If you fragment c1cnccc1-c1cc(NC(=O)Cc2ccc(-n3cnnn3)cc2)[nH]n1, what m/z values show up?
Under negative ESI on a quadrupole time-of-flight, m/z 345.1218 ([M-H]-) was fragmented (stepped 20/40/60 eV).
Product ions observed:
minor (<5%): [290.1039]
intermediate (5-30%): [129.0460 [C8H5N2-] 130.0541 131.0615 317.1161 345.1231 [C17H13N8O-]]
dominant (>30%): [157.0407 159.0677 [C8H7N4-] 185.0472 [C9H5N4O-]]
